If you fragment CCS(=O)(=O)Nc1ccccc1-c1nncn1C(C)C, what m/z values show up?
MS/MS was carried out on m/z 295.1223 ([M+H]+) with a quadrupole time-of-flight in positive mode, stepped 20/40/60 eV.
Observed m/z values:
strong (>30%): 160.0752
medium (5-30%): 295.1226 131.0609 253.0758 201.1142 202.1213 104.0500
